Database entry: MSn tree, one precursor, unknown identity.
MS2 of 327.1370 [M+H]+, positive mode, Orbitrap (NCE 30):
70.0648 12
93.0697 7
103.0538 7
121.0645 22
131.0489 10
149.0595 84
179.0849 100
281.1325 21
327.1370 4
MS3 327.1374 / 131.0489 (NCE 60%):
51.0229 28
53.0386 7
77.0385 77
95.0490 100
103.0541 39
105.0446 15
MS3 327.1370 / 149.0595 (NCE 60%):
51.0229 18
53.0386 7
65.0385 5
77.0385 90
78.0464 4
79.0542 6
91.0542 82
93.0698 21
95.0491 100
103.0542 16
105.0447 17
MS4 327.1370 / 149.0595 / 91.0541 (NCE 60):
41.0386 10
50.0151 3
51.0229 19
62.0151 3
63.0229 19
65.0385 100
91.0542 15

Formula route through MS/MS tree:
C15H23N2O4S+, minus C6H16N2O3S gives C9H7O+
C15H23N2O4S+, minus C6H14N2O2S gives C9H9O2+, minus C2H2O2 gives C7H7+
Formula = C15H22N2O4S
Smiles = CCNS(=O)(=O)C1CCN(C(C(=O)O)c2ccccc2C)C1
